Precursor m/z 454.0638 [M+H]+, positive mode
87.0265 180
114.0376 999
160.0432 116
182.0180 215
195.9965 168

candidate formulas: C20H21ClNO5PS (-0.3 ppm), C19H17ClFN3O5S (+0.8 ppm), C14H17ClF5N3O4S (+3.7 ppm), C17H14ClF2N7O2S (-4.6 ppm); 184 CHNOPSFCl formulas within 5 ppm
formula: C19H17ClFN3O5S
fragments: 160.0432 C6H10NO2S+; 114.0376 C5H8NS+; 87.0265 C4H7S+
class: Organic acids and derivatives > Carboxylic acids and derivatives > Amino acids, peptides, and analogues
smiles: C1(=O)C(NC(=O)c2c(-c3c(F)cccc3Cl)noc2C)C2SC(C)(C)C(C(=O)O)N12
name: Flucloxacillin
instrument: Orbitrap ID-X
collision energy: NCE 60
